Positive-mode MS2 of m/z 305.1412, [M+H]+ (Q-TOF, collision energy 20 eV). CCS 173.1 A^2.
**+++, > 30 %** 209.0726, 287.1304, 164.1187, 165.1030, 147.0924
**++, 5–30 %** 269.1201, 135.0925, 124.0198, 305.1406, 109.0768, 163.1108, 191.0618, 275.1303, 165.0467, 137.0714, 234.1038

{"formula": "C15H17FN4O2", "smiles": "CCn1cc(C2OCCC2NC(=O)c2ccc(F)cn2)cn1"}
